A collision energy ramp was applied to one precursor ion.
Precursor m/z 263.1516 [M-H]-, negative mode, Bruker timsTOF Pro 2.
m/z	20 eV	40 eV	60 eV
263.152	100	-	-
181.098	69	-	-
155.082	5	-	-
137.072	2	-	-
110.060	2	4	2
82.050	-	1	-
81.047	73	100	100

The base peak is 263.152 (C13H19N4O2-) when the collision energy is low and 81.047 (C4H5N2-) when it is high.
Formula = C13H20N4O2
Smiles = Cc1cnn(CCNC(=O)C2CC(C)CC(=O)N2)c1
